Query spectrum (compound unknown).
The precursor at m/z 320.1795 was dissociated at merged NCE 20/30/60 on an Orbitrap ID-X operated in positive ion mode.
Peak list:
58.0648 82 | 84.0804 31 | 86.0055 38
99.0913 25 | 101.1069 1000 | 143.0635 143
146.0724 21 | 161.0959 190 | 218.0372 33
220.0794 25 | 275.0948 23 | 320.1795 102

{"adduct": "[M+H]+", "formula": "C17H25N3OS", "smiles": "CN1CCN(C(=S)NC(=O)c2ccc(C(C)(C)C)cc2)CC1"}
